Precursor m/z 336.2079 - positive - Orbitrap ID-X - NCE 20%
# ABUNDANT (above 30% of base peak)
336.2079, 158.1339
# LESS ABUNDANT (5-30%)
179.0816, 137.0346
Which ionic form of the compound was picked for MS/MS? [M+H]+
From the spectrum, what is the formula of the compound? C18H26FN3O2
Assigned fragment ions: 179.0816 C9H11N2O2+, 158.1339 C9H17FN+, 137.0346 C6H5N2O2+
Write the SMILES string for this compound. N(C(=O)N1C2CCC1CC(CCF)C2)c1ccncc1OC(C)C
